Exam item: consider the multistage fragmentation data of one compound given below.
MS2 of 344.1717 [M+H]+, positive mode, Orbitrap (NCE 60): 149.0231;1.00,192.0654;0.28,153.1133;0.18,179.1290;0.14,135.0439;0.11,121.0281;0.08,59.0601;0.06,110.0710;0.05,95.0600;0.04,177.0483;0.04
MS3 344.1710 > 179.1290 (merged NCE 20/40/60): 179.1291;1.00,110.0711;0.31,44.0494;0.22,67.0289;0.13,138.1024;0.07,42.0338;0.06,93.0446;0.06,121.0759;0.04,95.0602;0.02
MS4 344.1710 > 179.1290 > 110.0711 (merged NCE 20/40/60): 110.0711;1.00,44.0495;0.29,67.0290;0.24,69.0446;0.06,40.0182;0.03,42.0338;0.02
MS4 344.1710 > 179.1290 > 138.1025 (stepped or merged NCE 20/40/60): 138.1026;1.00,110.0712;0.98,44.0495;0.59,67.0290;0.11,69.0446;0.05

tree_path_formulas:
C17H22N5O3+ -(C8H7NO3)-> C9H15N4+ -(C4H7N)-> C5H8N3+
C17H22N5O3+ -(C8H7NO3)-> C9H15N4+ -(C2H3N)-> C7H12N3+
{"formula": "C17H21N5O3", "smiles": "CCNc1cc(NCCNC(=O)c2ccc3c(c2)OCO3)nc(C)n1"}
